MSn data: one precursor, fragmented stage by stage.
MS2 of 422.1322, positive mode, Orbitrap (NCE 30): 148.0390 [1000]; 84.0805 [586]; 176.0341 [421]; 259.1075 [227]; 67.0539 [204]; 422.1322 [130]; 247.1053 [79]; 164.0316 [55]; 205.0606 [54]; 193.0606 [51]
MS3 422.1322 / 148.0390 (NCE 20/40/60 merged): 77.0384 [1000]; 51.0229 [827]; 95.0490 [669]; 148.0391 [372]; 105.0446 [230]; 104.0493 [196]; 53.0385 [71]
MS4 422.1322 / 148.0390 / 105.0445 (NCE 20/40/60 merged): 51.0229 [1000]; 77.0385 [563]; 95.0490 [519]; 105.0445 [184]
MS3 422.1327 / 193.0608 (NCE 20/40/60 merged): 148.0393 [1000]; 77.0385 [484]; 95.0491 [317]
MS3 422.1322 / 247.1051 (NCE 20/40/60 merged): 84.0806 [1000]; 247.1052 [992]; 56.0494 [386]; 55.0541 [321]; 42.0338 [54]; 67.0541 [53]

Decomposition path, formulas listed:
C20H19F3N3O4+, minus C12H13F3N2O2 gives C8H6NO2+
C20H19F3N3O4+, minus C11H10F3NO gives C9H9N2O3+
C20H19F3N3O4+, minus C9H5NO3 gives C11H14F3N2O+
What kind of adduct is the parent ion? [M+H]+
So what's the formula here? C20H18F3N3O4
Propose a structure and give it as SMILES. O=C(Cn1c(=O)oc2ccccc21)N1CCC(COc2cccc(C(F)(F)F)n2)C1
